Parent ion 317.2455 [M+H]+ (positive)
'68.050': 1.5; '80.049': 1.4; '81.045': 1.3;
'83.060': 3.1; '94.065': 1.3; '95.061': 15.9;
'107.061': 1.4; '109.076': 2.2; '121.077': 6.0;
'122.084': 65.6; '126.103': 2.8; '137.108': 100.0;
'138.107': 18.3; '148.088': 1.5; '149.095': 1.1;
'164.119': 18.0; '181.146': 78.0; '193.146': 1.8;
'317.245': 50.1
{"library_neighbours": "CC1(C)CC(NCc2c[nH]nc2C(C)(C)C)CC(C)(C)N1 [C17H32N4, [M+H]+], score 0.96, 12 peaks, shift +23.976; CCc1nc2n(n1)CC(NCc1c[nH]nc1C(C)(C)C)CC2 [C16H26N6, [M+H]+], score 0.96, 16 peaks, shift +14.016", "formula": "C17H28N6", "name": "N-[(3-tert-butyl-1H-pyrazol-4-yl)methyl]-2-(propan-2-yl)-5H,6H,7H,8H-[1,2,4]triazolo[1,5-a]pyridin-6-amine", "smiles": "CC(C)c1nc2n(n1)CC(NCc1c[nH]nc1C(C)(C)C)CC2", "instrument": "Bruker timsTOF Pro 2", "collision_energy": "stepped 20/40/60 eV", "ccs": "178.5"}
